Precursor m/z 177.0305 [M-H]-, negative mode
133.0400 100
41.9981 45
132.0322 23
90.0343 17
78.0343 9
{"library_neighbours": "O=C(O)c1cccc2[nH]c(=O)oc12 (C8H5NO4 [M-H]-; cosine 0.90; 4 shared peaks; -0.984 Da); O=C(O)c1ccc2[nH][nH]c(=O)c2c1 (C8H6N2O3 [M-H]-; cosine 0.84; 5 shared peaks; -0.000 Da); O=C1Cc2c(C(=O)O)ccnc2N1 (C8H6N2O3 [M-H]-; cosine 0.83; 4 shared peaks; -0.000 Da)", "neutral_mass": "178.0378", "formula": "C8H6N2O3", "fragments": "41.9981 CNO-", "groups": "carboxylic acid; benzene ring; imidazole", "smiles": "O=C(O)c1cccc2[nH]c(=O)[nH]c12", "instrument": "Orbitrap ID-X", "collision_energy": "NCE 60%"}
